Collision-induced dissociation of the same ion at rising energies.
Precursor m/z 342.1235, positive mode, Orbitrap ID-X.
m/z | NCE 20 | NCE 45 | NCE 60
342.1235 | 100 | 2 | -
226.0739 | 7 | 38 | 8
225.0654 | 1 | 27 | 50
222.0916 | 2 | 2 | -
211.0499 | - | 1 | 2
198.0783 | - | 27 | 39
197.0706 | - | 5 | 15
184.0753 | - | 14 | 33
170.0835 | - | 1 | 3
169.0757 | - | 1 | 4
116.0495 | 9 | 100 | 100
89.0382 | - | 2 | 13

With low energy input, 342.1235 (C21H16N3O2+) is the prominent product ion; with high energy input, 116.0495 (C8H6N+) is.
{"adduct": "[M+H]+", "fragments": "226.0739 C13H10N2O2+; 225.0654 C13H9N2O2+; 198.0783 C12H10N2O+; 197.0706 C12H9N2O+; 184.0753 C12H10NO+; 116.0495 C8H6N+; 89.0382 C7H5+", "formula": "C21H15N3O2", "name": "4-{[8-methyl-5-oxopyrido[2,3-b][1,5]benzoxazepin-6(5H)-yl]methyl}benzonitrile", "smiles": "Cc1ccc2c(c1)N(Cc1ccc(C#N)cc1)C(=O)c1cccnc1O2"}
